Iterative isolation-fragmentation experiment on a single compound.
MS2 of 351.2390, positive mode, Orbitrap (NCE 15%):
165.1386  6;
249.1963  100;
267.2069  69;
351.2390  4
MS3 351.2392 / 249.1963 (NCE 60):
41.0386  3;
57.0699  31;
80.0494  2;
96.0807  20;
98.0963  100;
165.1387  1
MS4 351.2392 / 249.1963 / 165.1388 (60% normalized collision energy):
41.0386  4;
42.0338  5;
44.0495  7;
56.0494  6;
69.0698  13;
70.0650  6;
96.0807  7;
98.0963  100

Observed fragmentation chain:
C18H31N4O3+, minus C3H6N2O2 gives C15H25N2O+, minus C5H8O gives C10H17N2+
1. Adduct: [M+H]+
2. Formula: C18H30N4O3
3. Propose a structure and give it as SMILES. Cc1noc(C2CC(O)CN2CC2CCN(C(=O)CC(C)C)CC2)n1
